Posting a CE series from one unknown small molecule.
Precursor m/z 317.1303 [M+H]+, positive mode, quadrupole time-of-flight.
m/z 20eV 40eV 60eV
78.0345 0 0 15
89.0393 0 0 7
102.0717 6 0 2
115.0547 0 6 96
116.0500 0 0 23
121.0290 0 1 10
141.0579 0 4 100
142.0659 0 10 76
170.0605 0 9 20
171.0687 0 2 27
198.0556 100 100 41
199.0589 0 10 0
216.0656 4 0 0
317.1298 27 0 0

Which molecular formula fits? C17H17FN2O3
In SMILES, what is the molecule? O=C(c1ccc(Oc2cccnc2)cc1)N1CC(F)CC1CO
